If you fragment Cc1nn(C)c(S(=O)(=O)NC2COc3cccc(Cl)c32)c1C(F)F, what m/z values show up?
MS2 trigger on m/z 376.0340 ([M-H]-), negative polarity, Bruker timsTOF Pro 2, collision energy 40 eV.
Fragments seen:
84.0261 : 20
90.0225 : 2
104.0324 : 15
125.0516 : 21
145.0579 : 100
209.0209 : 5
CCS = 172.8
